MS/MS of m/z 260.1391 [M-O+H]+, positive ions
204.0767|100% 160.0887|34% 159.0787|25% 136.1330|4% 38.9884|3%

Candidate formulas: C14H17N3O3 (-0.9 ppm), C10H21F3NO2P (+2.0 ppm), C6H19ClFN7O2 (-2.0 ppm), C9H18ClN7O (+2.2 ppm); 17 CHNOPSFCl formulas within 10 ppm
Q: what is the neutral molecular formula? C14H17N3O3
Precursor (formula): C14H18N3O2+
What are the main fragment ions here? 204.0767 C10H10N3O2+; 160.0887 C9H10N3+
What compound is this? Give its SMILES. C=CCC1(NC(=O)c2cnc(C(=O)O)cn2)CCCC1
Instrument: Bruker timsTOF Pro 2
CE: 40 eV
